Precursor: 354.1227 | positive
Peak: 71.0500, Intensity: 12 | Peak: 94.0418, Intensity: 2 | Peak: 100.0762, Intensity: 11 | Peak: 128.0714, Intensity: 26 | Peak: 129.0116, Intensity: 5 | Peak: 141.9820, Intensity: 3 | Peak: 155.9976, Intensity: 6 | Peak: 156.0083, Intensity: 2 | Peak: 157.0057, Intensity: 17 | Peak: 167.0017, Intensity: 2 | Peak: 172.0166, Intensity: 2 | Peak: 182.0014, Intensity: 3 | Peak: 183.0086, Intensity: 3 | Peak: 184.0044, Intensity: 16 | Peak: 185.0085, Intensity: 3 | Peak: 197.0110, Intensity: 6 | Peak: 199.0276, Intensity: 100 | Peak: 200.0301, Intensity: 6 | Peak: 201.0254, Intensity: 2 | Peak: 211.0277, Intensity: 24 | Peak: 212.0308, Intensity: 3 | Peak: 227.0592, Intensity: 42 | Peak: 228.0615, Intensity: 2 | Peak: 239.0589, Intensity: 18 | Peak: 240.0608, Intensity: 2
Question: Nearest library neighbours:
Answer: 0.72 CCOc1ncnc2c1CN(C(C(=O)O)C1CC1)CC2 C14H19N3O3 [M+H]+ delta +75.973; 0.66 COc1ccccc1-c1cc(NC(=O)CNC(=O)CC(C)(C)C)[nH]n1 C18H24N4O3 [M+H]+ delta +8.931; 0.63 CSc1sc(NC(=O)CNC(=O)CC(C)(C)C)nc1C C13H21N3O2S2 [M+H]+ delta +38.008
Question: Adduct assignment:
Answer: [M+H]+
Question: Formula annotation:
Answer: C16H20ClN3O4
Question: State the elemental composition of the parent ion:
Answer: C16H21ClN3O4+
Question: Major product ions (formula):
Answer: 239.0589 C11H12ClN2O2+; 227.0592 C10H12ClN2O2+; 211.0277 C9H8ClN2O2+; 199.0276 C8H8ClN2O2+; 157.0057 C7H6ClO2+
Question: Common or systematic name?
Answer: 1-[(2S,3S)-2-[3-(3-chloro-4-ethoxy-5-methoxyphenyl)-1,2,4-oxadiazol-5-yl]oxolan-3-yl]methanamine
Question: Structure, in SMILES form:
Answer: n1oc(C2OCCC2CN)nc1-c1cc(Cl)c(OCC)c(OC)c1
Question: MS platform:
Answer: Bruker timsTOF Pro 2
Question: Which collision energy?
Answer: 40 eV
Question: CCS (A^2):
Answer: 191.8
